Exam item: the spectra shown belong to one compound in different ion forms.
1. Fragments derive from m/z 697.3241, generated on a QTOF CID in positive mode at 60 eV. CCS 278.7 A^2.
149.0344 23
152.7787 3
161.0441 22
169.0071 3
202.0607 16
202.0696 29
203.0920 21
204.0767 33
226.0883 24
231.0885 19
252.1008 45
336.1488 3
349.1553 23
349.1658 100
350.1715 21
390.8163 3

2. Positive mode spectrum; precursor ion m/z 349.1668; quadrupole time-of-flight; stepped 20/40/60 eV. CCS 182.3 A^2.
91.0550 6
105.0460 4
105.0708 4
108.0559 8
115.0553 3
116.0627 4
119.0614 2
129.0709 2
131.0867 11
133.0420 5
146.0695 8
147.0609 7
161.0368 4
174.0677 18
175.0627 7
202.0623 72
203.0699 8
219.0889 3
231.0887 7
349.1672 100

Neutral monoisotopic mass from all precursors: 348.1584 from 697.3241 as [2M+H]+, 348.1595 from 349.1668 as [M+H]+.
formula	C20H20N4O2
fragments	from the [2M+H]+ precursor, 349.1658 C20H21N4O2+; 252.1008 C16H14NO2+; 204.0767 C10H10N3O2+; 203.0920 C10H11N4O+; 149.0344 C7H5N2O2+
smiles	Cc1ccc(C2CC2NC(=O)c2ccc(=O)n(-c3cnn(C)c3)c2)cc1
